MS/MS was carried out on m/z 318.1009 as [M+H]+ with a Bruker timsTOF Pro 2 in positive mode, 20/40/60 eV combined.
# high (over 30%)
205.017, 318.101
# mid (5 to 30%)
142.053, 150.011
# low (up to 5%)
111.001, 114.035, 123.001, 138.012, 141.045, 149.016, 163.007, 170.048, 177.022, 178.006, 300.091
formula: C16H16ClN3O2
smiles: O=C(c1cnn(-c2ccccc2Cl)c1)N1CC2CC2(CO)C1
